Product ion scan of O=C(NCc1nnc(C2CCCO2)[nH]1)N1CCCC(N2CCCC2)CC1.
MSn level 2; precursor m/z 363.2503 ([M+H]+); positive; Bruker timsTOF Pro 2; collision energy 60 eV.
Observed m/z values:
77.038:40|79.054:126|81.069:71|82.065:47|93.046:47|96.045:331|96.081:161|98.060:113|98.097:999|106.066:56|108.055:93|122.070:99|124.076:113|124.112:69|126.091:56|134.072:702|152.082:255|167.118:141|177.078:80|195.087:111
